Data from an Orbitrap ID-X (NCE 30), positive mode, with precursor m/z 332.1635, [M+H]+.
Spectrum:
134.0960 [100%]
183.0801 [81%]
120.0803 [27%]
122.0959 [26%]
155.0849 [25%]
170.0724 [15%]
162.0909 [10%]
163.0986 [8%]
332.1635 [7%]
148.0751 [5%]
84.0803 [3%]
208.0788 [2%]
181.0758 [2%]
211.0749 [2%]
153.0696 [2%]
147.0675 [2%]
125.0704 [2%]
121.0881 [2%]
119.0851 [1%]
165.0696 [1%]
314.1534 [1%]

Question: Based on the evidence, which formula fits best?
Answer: C22H21NO2
Question: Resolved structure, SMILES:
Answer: c1cc(C)c(C)c(NC(=O)COc2ccc(-c3ccccc3)cc2)c1
